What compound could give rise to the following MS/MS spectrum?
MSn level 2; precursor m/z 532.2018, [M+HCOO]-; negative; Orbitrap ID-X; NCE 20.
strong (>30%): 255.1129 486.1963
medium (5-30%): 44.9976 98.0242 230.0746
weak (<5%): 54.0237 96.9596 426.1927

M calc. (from [M+HCOO]-): 532.2018 - 44.9982 = 487.2036 Da
Candidates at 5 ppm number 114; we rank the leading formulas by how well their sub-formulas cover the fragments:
C19H33N7O4S2 +0.1 ppm, 99%
C18H35ClFN5O5S +0.9 ppm, 99%
C27H29N5O2S -1.2 ppm, 99%
C17H35FN5O6PS +1.3 ppm, 99%
C25H23F2N9 -1.7 ppm, 98%
Product-ion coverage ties C27H29N5O2S with C19H33N7O4S2; formula assigned as C27H29N5O2S (-1.2 ppm, RDBE 16).
Proposed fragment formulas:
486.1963 C27H28N5O2S-, loss of formic acid from the adduct (CH2O2)
230.0746 C12H12N3S-, loss of C16H18N2O4
98.0242 C4H4NO2-, loss of C24H26N4O2S
Assigned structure Cc1ccc2[nH]cc(CCNC(=O)CCC(=O)N3CCSc4c3c(C)nn4-c3ccccc3)c2c1; molecular formula C27H29N5O2S.
